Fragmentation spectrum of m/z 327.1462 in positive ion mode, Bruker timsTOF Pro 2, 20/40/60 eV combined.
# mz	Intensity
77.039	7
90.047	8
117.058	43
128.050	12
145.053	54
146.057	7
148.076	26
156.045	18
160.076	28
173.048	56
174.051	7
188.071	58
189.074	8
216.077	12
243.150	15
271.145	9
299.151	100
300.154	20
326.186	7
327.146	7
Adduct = [M+H-NH3]+
Neutral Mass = 343.1644
Candidate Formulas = C11H27Cl2N7O (+0.2 ppm), C14H22FN5O4 (-0.3 ppm), C17H21N5O3 (+3.0 ppm), C17H24ClF2N3 (+8.1 ppm), C11H26ClN5O5 (+9.4 ppm); 41 CHNOPSFCl formulas within 10 ppm
Formula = C17H21N5O3
Fragments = 299.151 C16H19N4O2+; 216.077 C11H10N3O2+; 145.053 C7H5N4+; 90.047 C7H6+; 77.039 C6H5+
Diagnostic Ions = 77.039 = phenyl
Smiles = COc1ccc(-n2nnc(C(=O)N3CCCCC3C(N)=O)c2C)cc1
